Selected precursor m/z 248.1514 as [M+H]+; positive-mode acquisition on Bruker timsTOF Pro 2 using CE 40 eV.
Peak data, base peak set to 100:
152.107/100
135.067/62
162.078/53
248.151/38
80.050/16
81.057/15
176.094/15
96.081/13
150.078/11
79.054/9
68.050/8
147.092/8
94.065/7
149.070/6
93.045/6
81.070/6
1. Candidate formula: C12H17N5O
2. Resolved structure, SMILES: C(O)C1CC(C)N(c2ccc3nnc(C)n3n2)C1
3. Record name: (5-methyl-1-{3-methyl-[1,2,4]triazolo[4,3-b]pyridazin-6-yl}pyrrolidin-3-yl)methanol
